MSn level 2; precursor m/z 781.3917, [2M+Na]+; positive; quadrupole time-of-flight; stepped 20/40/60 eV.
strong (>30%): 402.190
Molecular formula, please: C21H25N5O2. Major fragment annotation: 402.190 C21H25N5NaO2+.
